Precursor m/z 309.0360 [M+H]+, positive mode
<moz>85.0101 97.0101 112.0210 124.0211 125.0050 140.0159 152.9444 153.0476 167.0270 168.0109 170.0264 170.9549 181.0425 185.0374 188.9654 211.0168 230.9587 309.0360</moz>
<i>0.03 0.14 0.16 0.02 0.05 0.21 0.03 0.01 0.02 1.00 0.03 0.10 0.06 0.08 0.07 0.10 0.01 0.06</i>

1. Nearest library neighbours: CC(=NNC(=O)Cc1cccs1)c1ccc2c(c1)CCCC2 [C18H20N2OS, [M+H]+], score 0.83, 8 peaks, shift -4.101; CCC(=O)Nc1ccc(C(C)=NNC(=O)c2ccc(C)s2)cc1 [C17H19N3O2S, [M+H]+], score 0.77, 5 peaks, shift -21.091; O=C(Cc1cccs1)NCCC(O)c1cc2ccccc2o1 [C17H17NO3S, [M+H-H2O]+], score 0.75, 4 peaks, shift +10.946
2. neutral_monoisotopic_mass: 308.0289
3. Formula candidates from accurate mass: C13H12N2O3S2 (-0.7 ppm), C8H4F4N6O3 (+2.0 ppm), C10H10F2N2O5S (+2.8 ppm), C8H12F4N2O2S2 (+3.5 ppm), C13H10ClFN4S (-3.7 ppm); 45 CHNOPSFCl formulas within 5 ppm
4. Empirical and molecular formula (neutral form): C13H12N2O3S2
5. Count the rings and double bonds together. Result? 9
6. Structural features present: carboxylic acid; amide; thiophene
7. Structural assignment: N(NC(=O)Cc1cccs1)=C(C)c1ccc(C(=O)O)s1
8. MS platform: Orbitrap ID-X
9. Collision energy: NCE 30
